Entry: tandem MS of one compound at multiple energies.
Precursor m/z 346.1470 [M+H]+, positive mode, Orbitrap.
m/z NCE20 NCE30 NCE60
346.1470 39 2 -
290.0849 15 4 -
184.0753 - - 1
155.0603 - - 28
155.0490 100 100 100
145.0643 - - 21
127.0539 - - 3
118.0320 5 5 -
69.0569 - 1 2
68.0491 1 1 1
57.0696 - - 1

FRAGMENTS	290.0849 C15H16NO3S+, 155.0490 C11H7O+
FORMULA	C19H23NO3S
SMILES	CC(C)(C)S(=O)(=O)C1CCN(C(=O)c2ccc3ccccc3c2)C1
